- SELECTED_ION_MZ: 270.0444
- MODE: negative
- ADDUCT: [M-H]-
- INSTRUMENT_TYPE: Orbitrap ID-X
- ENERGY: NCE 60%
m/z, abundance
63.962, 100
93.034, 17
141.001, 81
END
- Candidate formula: C11H13NO5S
- Groups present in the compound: carboxylic acid; alcohol; sulfonamide; benzene ring; pyrrolidine
- Structure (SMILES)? O=C(O)C1CC(O)CN1S(=O)(=O)c1ccccc1
